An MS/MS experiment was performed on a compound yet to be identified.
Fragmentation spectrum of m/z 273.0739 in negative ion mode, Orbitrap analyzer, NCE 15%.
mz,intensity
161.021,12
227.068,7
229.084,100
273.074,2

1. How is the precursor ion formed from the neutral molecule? [M-H]-
2. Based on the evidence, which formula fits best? C13H13F3O3
3. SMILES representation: O=C(O)C1(c2cccc(C(F)(F)F)c2)CCOCC1
